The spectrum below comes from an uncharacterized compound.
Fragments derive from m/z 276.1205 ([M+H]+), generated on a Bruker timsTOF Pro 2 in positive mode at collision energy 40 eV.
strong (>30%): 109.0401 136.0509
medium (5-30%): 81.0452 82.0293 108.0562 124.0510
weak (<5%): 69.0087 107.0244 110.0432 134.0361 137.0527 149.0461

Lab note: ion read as [M+H]+, so M = 276.1205 - 1.0073 = 275.1132 Da.
Taking C11H13N7O2 from the 22 candidates at 10 ppm (+0.5 ppm error, RDBE 9).
Proposed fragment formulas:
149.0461 C6H5N4O+, loss of C5H9N3O
109.0401 C5H5N2O+, loss of C6H9N5O
107.0244 C5H3N2O+, loss of C6H11N5O
82.0293 C4H4NO+, loss of C7H10N6O
81.0452 C4H5N2+, loss of C7H9N5O2
Bond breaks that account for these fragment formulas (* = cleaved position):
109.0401 *c1nc(C(C)C)no1
Identity: 7-methyl-3-{[3-(propan-2-yl)-1,2,4-oxadiazol-5-yl]methyl}-3H,4H,7H-pyrazolo[3,4-d][1,2,3]triazin-4-one, C11H13N7O2, structure CC(C)c1noc(Cn2nnc3c(cnn3C)c2=O)n1.
